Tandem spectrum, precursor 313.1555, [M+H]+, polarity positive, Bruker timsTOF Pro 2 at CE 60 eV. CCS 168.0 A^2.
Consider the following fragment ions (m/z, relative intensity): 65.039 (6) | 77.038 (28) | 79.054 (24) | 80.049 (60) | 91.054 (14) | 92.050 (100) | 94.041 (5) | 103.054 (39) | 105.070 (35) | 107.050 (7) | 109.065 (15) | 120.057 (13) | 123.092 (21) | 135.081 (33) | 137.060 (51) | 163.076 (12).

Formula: C18H20N2O3
Name: 7-methoxy-N-methyl-N-[(pyridin-2-yl)methyl]-3,4-dihydro-2H-1-benzopyran-3-carboxamide
Smiles: COc1ccc2c(c1)OCC(C(=O)N(C)Cc1ccccn1)C2
